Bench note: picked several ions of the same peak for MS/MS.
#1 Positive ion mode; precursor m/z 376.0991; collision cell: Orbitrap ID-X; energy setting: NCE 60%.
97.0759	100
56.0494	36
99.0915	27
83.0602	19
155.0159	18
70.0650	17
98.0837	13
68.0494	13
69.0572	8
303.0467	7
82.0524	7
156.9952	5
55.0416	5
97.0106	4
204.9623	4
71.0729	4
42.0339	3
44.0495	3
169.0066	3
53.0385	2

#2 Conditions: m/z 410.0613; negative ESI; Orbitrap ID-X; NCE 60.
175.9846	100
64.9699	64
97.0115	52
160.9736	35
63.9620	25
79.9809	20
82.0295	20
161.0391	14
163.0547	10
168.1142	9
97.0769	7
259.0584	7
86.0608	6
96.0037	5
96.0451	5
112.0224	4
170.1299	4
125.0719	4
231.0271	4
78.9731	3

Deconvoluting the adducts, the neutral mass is 375.0918 from 376.0991 as [M+H]+; 375.0919 from 410.0613 as [M+Cl]-.
What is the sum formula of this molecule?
C14H21N3O5S2
Formula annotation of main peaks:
from the [M+Cl]- precursor, 175.9846 C5H6NO2S2-; 160.9736 C5H5O2S2-; 97.0115 C5H5S-; 64.9699 HO2S-; 63.9620 O2S-
Deduced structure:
CCNC(=O)CN1CCN(S(=O)(=O)c2cc(C(=O)O)sc2C)CC1
